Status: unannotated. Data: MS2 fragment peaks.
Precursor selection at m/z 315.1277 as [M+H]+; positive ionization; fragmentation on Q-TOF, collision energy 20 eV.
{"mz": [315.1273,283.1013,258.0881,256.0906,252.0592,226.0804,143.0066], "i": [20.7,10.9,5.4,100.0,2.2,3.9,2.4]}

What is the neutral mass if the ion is [M+H]+? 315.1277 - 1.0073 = 314.1204 Da.
44 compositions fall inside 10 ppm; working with C15H20ClFN2O2 (+2.2 ppm; RDBE 6).
My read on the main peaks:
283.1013 C14H17ClFN2O+, loss of methanol (CH4O)
256.0906 C13H16ClFNO+, loss of C2H5NO
226.0804 C12H14ClFN+, loss of C3H7NO2
Hence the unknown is CNC(=O)C1(COC)CCCN1Cc1cccc(Cl)c1F, corresponding to C15H20ClFN2O2.
